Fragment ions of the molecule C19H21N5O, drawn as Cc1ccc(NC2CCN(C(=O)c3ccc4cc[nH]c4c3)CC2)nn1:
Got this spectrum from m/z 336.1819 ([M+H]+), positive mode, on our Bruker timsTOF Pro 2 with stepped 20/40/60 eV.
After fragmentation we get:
    89.039 = 50
    116.050 = 474 C8H6N+
    144.045 = 999 C9H6NO+
    193.145 = 25 C10H17N4+
    336.182 = 197 C19H22N5O+
CCS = 182.2
